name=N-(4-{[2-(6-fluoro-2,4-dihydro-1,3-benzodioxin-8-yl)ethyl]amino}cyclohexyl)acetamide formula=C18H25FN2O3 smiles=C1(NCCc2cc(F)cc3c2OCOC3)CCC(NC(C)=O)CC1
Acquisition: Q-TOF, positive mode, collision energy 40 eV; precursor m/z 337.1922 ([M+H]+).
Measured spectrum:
strong (>30%): 151.056 [C9H8FO+]
medium (5-30%): 123.061 [C8H8F+] 307.182 [C17H24FN2O2+]
weak (<5%): 81.071 [C6H9+] 98.097 [C6H12N+] 103.055 140.108 [C8H14NO+] 248.145 [C15H19FNO+]
